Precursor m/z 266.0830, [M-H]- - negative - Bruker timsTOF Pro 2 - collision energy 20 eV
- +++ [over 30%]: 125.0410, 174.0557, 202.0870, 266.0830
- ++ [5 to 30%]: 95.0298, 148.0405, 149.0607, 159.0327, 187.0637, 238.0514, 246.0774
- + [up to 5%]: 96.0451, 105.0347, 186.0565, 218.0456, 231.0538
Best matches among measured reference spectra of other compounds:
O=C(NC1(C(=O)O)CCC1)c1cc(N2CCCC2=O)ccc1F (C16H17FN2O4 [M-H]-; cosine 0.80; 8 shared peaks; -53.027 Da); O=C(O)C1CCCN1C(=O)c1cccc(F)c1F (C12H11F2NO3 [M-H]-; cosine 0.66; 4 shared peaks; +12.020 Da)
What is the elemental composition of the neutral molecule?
C13H14FNO4
Neutral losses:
C2H4 (ethylene) to 238.0514
Compound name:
1-(2-fluoro-3-methoxybenzamido)cyclobutane-1-carboxylic acid
Which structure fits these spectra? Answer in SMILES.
COc1cccc(C(=O)NC2(C(=O)O)CCC2)c1F
